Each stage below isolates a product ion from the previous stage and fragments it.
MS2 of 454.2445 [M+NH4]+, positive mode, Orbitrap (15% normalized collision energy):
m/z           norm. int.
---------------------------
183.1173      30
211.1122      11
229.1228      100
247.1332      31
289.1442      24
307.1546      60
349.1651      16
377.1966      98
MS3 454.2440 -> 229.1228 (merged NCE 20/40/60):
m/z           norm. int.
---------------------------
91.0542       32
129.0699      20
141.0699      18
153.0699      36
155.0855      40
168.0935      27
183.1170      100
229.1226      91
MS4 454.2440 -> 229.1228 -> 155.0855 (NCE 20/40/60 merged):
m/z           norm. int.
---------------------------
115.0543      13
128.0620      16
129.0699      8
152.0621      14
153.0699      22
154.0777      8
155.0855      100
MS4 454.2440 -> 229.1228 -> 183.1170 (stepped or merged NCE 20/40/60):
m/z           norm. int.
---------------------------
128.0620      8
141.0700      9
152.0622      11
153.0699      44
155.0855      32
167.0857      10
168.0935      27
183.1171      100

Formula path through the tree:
C23H36NO8+ -(C8H19NO6)-> C15H17O2+ -(CH2O2)-> C14H15+
Which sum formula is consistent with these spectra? C23H32O8. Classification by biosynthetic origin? Terpenoids > Sesquiterpenoids. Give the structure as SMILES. C=C1C(=O)OC2CC(COC(=O)C(C)C)=C(C(C)CCCOC(C)=O)C(OC(C)=O)C12. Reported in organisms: Eriophyllum lanatum.
